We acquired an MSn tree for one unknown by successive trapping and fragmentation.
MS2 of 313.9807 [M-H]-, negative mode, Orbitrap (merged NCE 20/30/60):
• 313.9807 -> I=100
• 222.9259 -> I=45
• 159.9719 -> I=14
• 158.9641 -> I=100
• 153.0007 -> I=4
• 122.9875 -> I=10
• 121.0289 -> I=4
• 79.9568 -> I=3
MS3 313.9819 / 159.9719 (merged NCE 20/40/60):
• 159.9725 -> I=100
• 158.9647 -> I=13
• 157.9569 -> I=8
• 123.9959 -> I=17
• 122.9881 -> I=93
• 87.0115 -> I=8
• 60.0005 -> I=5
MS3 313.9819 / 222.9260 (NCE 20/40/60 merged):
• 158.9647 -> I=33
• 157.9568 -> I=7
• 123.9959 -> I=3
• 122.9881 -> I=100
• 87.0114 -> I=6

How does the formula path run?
C13H10Cl2NO2S-, minus C7H6O2S gives C6H4Cl2N-
C13H10Cl2NO2S-, minus C7H7 gives C6H3Cl2NO2S-
1. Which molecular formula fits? C13H11Cl2NO2S
2. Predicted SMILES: O=S(=O)(Cc1ccccc1)Nc1ccc(Cl)cc1Cl
